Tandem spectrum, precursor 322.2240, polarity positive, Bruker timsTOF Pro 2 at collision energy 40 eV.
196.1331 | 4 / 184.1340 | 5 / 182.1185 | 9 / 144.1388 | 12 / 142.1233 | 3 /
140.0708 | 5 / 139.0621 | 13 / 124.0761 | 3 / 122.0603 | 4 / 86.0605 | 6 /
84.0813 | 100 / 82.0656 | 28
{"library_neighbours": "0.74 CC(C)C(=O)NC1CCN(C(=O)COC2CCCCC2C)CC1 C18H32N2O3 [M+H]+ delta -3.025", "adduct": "[M+H]+", "formula": "C16H27N5O2", "smiles": "CC(C)CC1COCCN1C(=O)c1cn(C2CCNCC2)nn1", "name": "3-(2-methylpropyl)-4-[1-(piperidin-4-yl)-1H-1,2,3-triazole-4-carbonyl]morpholine"}
